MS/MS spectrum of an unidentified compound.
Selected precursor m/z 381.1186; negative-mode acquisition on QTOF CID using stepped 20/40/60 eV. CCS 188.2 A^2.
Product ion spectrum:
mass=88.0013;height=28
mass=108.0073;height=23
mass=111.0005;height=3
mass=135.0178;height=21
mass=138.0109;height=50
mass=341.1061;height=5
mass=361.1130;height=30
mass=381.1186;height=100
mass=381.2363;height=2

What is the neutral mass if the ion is [M-H]-? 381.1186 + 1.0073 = 382.1259 Da.
136 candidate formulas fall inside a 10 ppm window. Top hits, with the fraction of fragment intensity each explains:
C10H17F3N10OS -0.2 ppm, 100%
C18H21F2N2O3P +0.2 ppm, 100%
C17H17F3N4O3 +1.6 ppm, 97%
C15H19F5N4S +2.1 ppm, 100%
Explained-intensity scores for C17H17F3N4O3 and C15H19F5N4S are indistinguishable; the molecular formula is C17H17F3N4O3 (+1.6 ppm, RDBE 10).
Product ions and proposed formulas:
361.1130 C17H15F2N4O3-, loss of hydrogen fluoride (FH)
341.1061 C17H14FN4O3-, loss of F2H2
138.0109 C5HFN3O-, loss of C12H15F2NO2
135.0178 C4H2F3N2-, loss of C13H14N2O3
The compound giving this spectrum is N-[4-methyl-3-(morpholine-4-carbonyl)phenyl]-4-(trifluoromethyl)-1H-pyrazole-5-carboxamide, C17H17F3N4O3, SMILES Cc1ccc(NC(=O)c2[nH]ncc2C(F)(F)F)cc1C(=O)N1CCOCC1.
